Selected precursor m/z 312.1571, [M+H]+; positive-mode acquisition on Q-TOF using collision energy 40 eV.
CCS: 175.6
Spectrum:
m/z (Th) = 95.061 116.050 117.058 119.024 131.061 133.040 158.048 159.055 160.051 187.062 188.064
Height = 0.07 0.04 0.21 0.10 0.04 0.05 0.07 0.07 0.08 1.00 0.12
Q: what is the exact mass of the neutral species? 311.1495. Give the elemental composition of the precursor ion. C15H18N7O+. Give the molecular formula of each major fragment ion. 187.062 C9H7N4O+, 160.051 C8H6N3O+, 133.040 C7H5N2O+, 119.024 C6H3N2O+, 95.061 C5H7N2+. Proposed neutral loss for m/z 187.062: C6H11N3. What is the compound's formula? C15H17N7O. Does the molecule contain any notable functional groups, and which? urea, pyridine, pyrazole. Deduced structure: O=C(Nc1ccc(-n2cccn2)nc1)N(C)Cc1cnn(C)c1.
